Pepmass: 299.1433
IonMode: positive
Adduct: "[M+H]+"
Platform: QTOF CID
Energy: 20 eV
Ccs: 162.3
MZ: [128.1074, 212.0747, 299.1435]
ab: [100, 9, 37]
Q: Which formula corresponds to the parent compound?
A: C14H22N2O3S
Q: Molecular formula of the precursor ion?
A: C14H23N2O3S+
Q: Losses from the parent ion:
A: C4H9NO (morpholine) to 212.0747
Q: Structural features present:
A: sulfone; tertiary amine; aniline nitrogen; benzene ring; morpholine
Q: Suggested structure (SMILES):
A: CC(CN1CCOCC1)Nc1ccccc1S(C)(=O)=O
